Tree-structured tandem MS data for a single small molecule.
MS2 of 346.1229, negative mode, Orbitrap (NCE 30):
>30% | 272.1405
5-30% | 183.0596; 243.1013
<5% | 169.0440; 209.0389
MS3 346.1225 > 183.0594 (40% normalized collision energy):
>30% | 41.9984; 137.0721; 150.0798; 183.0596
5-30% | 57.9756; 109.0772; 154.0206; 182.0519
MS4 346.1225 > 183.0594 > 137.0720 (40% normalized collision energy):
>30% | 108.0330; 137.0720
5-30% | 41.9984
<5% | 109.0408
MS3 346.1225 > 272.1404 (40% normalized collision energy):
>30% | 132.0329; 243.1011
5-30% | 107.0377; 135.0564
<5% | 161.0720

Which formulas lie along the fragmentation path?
C17H20N3O3S- -(C9H9NO2)-> C8H11N2OS- -(CH2S)-> C7H9N2O-
What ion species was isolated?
[M-H]-
Q: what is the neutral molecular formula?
C17H21N3O3S
Give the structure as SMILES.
CCCc1cc(=O)nc(SCC(=O)Nc2ccc(OCC)cc2)[nH]1
